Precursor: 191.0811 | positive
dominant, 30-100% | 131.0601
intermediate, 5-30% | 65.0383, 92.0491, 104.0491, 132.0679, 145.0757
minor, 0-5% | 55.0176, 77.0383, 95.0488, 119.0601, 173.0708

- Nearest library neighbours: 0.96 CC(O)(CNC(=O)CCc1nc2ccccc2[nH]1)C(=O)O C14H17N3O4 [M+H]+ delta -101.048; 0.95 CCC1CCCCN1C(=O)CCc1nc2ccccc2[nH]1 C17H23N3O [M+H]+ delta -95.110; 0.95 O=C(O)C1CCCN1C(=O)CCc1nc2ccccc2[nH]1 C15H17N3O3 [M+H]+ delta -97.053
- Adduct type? [M+H]+
- Candidate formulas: C10H10N2O2 (-2.1 ppm), C5H11ClN6 (+2.4 ppm), C5H10F4N2O (+4.7 ppm)
- What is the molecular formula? C10H10N2O2
- Identify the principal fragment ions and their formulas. 145.0757 C9H9N2+; 132.0679 C8H8N2+; 131.0601 C8H7N2+
- NEUTRAL_LOSSES: CH2O2 (formic acid (or H2O + CO)) to 145.0757; C2H4O2 (acetic acid) to 131.0601
- What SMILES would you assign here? O=C(O)CCc1nc2ccccc2[nH]1
- What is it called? Procodazole
- Instrument: Orbitrap ID-X
- Energy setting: NCE 60%
